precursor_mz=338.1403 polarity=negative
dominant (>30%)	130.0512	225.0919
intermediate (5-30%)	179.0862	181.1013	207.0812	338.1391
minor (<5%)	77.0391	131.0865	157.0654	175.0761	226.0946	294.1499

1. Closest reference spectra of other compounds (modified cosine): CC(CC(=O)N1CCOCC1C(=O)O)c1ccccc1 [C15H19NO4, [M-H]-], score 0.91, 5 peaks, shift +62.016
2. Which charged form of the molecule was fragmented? [M-H]-
3. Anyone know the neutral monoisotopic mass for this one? 339.1471
4. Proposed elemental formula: C20H21NO4
5. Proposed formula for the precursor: C20H20NO4-
6. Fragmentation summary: 294.1499 C19H20NO2-; 207.0812 C15H11O-; 181.1013 C14H13-; 179.0862 C14H11-; 175.0761 C11H11O2-; 130.0512 C5H8NO3-; 77.0391 C6H5-
7. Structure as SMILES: c1ccc(C(CC(=O)N2CCOCC2C(=O)O)c2ccccc2)cc1
8. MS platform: Bruker timsTOF Pro 2
9. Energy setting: stepped 20/40/60 eV
10. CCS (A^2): 186.2
